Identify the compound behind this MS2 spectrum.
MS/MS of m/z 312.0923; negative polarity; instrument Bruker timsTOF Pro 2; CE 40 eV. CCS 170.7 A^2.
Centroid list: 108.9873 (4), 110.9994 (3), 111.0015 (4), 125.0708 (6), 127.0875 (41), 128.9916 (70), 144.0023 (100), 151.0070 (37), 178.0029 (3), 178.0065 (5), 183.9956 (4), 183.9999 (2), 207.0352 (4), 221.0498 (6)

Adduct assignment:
[M-H]-
Identify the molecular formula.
C14H17ClFN3O2
Candidate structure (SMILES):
CN(CC(=O)NC1CC1)C(=O)CNc1ccc(Cl)cc1F
